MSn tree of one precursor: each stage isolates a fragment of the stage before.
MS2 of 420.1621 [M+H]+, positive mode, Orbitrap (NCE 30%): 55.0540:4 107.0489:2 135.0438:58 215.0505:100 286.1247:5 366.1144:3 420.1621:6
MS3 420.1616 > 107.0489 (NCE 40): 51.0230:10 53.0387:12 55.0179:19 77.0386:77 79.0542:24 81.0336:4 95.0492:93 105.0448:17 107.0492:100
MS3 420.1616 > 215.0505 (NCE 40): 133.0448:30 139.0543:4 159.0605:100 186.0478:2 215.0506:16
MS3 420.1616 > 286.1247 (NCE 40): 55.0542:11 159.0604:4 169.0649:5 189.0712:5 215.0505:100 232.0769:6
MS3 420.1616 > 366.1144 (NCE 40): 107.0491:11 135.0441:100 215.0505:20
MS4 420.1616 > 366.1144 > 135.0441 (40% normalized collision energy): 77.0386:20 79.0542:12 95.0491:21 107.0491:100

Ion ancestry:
C25H23FNO4+ -(C18H16FNO3)-> C7H7O+
C25H23FNO4+ -(C12H15NO2)-> C13H8FO2+
C25H23FNO4+ -(C8H6O2)-> C17H17FNO2+
C25H23FNO4+ -(C4H6)-> C21H17FNO4+ -(C13H10FNO2)-> C8H7O2+
Chemical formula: C25H22FNO4
Annotated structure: O=C(O)c1ccc(CN(CC2CC2)C(=O)c2ccc(Oc3ccccc3F)cc2)cc1
